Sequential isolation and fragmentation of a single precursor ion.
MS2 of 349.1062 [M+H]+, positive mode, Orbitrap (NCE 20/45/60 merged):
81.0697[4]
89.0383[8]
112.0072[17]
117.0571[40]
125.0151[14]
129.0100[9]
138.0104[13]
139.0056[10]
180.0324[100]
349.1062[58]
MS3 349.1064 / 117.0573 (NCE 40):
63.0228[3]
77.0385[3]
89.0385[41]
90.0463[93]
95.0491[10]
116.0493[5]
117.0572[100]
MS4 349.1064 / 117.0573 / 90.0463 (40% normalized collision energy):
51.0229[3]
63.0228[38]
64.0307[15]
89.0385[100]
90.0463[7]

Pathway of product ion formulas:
C16H18ClN4O3+, minus C8H11ClN3O3 gives C8H7N+, minus CHN gives C7H6+
FORMULA: C16H17ClN4O3
SMILES: C1CC(NC(=O)c2cnnn2-c2ccccc2Cl)CCC1C(=O)O
